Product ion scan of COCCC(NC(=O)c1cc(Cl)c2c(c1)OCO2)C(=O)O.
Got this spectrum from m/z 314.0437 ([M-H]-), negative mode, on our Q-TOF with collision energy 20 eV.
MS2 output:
strong (>30%): 314.0447 270.0545 154.9904 124.9801 204.0662
weak (<5%): 176.0727 234.0783 240.0422
CCS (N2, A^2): 176.2
